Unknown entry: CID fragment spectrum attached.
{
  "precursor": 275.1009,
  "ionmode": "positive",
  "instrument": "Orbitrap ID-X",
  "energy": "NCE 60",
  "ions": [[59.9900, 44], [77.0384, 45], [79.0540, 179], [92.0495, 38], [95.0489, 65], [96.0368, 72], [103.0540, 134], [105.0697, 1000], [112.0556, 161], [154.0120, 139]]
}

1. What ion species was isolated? [M+H]+
2. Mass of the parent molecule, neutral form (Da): 274.0940
3. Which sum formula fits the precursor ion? C15H16FN2S+
4. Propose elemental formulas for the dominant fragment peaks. 154.0120 C7H5FNS+, 112.0556 C6H7FN+, 105.0697 C8H9+, 103.0540 C8H7+, 79.0540 C6H7+
5. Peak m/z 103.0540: C8H7+
6. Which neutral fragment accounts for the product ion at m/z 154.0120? C8H11N
7. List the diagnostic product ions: 77.0384 = phenyl
8. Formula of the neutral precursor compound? C15H15FN2S
9. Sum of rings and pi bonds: 9
10. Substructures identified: aniline nitrogen; benzene ring; aryl fluoride
11. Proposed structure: CC(NC(=S)Nc1ccc(F)cc1)c1ccccc1
